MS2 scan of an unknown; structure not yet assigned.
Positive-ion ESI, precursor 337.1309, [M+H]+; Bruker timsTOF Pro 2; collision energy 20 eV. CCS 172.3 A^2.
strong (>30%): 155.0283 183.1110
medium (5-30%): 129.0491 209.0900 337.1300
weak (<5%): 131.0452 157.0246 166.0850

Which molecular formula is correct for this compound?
C13H19F3N4OS
SMILES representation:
CCc1cnc(NC(=O)NCC2CCN(CC(F)(F)F)C2)s1
